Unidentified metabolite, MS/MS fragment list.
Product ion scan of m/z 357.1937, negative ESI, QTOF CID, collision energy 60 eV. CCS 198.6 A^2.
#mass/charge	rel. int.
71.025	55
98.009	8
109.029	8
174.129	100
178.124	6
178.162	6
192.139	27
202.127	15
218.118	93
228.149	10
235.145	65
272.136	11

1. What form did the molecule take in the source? [M-H]-
2. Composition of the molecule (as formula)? C19H26N4O3
3. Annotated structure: N(CC(=O)NCc1nc(C2CC2)no1)C(=O)C12CC3CC(CC(C3)C1)C2
